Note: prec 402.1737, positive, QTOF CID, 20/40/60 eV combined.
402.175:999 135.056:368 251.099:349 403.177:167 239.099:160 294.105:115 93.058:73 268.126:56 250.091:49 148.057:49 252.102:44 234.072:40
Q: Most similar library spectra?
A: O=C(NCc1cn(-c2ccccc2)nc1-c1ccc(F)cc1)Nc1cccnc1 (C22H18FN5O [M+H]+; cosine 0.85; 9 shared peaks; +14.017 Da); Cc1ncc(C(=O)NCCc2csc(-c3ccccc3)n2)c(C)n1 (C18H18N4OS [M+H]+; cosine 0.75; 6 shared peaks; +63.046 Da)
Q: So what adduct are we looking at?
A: [M+H]+
Q: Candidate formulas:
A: C20H21F2N5O2 (+0.2 ppm), C23H20FN5O (+3.1 ppm), C17H25ClFN5O3 (+8.5 ppm), C23H25F2NOS (+9.8 ppm); 99 CHNOPSFCl formulas within 10 ppm
Q: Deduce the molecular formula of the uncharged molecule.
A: C23H20FN5O
Q: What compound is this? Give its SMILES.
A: O=C(NCc1cccnc1)NCc1cn(-c2ccccc2)nc1-c1ccc(F)cc1
